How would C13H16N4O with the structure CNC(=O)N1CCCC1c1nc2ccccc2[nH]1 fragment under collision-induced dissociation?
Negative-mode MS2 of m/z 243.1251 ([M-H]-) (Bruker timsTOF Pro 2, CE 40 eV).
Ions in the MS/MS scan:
117.045,97% (C7H5N2-) / 130.052,3% (C8H6N2-) / 131.061,12% (C8H7N2-) / 142.041,26% (C8H4N3-) / 157.078,3% (C10H9N2-) / 158.073,58% (C9H8N3-) / 184.088,8% (C11H10N3-) / 186.104,100% (C11H12N3-)
CCS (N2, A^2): 157.3
